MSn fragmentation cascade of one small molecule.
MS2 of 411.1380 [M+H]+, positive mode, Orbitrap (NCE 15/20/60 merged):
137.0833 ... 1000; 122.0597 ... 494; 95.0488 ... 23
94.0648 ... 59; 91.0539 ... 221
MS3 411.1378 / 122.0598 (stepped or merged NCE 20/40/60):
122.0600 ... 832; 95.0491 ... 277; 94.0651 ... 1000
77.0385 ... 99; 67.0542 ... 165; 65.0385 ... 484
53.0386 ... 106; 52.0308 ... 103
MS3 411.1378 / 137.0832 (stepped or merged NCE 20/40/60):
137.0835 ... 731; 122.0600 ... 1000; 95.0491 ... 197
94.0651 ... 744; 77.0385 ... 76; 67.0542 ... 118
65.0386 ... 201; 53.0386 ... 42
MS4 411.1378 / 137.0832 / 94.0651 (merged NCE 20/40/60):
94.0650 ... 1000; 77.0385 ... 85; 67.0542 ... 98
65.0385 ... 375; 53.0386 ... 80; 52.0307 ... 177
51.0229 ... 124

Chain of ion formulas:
C22H23N2O4S+, minus C15H15NO3S gives C7H8NO+
C22H23N2O4S+, minus C14H12NO3S gives C8H11NO+, minus C2H3O gives C6H8N+
Question: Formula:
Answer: C22H22N2O4S
Question: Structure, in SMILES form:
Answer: COc1ccccc1N(C)S(=O)(=O)c1ccc(C(=O)NCc2ccccc2)cc1
